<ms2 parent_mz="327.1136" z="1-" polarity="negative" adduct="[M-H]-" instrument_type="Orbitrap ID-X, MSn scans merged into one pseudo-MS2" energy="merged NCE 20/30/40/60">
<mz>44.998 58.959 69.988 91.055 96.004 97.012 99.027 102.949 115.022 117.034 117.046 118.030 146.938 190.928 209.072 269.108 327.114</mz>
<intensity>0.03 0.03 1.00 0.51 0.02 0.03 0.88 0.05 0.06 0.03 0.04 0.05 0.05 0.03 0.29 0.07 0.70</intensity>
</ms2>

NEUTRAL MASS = 328.1212
FORMULA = C21H16N2O2
FRAGMENTS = 209.072 C13H9N2O-; 118.030 C7H4NO-; 91.055 C7H7-
SMILES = o1c(-c2cccc(NC(=O)Cc3ccccc3)c2)nc2ccccc12
